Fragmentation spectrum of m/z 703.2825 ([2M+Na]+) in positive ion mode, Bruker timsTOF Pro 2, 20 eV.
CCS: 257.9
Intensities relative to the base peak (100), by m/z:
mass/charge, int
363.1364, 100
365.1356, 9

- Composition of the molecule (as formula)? C16H24N2O4S
